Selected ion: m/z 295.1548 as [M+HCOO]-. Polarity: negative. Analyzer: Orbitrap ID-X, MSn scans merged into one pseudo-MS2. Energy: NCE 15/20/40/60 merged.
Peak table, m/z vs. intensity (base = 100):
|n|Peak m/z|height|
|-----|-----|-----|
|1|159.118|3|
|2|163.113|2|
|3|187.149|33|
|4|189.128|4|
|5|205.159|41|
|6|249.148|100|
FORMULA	C15H22O3
GROUPS	carboxylic acid, alcohol
SMILES	CC1CCC2C(C(=O)O)=CC3(O)CC(C)(C)CC123
